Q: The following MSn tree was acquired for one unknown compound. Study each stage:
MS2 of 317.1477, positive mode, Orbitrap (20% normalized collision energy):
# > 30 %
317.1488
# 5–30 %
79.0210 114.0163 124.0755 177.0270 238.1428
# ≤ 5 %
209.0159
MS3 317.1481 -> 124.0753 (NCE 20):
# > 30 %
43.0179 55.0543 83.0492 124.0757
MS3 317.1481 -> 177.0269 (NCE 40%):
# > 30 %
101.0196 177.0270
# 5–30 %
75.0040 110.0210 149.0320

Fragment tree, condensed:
C15H22N2NaO4+ -(C8H12NNaO3)-> C7H10NO+
1. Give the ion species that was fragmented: [M+Na]+
2. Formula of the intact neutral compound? C15H22N2O4
3. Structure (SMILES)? CCOCC(=O)N1CC(OC)CC1COc1cccnc1
